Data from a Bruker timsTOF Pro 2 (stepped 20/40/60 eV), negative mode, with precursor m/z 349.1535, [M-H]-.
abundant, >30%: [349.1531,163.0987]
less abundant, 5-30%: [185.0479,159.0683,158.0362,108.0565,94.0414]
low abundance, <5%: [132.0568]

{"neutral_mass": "350.1604", "precursor_ion": "C17H17N8O-", "fragments": "185.0479 C9H5N4O-, 163.0987 C8H11N4-, 159.0683 C8H7N4-, 158.0362 C8H4N3O-, 132.0568 C7H6N3-, 108.0565 C5H6N3-, 94.0414 C4H4N3-", "formula": "C17H18N8O", "rdbe": "13", "groups": "aniline nitrogen; urea; pyridine; piperazine; pyrazole", "smiles": "O=C(Nc1cccnc1-n1cccn1)N1CCN(c2cnccn2)CC1", "name": "4-(pyrazin-2-yl)-N-[2-(1H-pyrazol-1-yl)pyridin-3-yl]piperazine-1-carboxamide"}
